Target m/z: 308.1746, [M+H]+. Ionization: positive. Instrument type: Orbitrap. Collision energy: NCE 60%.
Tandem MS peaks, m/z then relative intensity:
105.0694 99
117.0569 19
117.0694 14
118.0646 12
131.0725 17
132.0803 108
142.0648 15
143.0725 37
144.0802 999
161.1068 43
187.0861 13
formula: C19H21N3O
smiles: CC(NC(=O)N1CCC2Cc3ncccc3C21)c1ccccc1
